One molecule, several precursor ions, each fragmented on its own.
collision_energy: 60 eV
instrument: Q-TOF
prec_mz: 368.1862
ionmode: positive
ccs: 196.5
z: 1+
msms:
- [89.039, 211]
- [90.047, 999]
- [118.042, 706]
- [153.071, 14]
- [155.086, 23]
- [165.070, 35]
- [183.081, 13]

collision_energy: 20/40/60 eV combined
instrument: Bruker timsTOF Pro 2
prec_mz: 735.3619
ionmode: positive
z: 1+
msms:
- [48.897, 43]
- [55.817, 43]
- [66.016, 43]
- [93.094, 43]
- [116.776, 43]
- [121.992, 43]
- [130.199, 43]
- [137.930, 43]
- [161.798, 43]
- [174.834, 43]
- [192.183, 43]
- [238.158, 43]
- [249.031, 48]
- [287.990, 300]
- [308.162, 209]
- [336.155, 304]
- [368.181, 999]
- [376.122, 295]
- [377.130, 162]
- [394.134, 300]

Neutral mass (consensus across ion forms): 367.1789 from 368.1862 as [M+H]+, 367.1773 from 735.3619 as [2M+H]+
{"formula": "C22H25NO4", "fragments": "from the [2M+H]+ precursor, 308.162 C20H22NO2+; 238.158 C17H20N+", "smiles": "COC(=O)C1(NC(=O)c2ccc(COc3ccccc3)cc2)CCCCC1"}
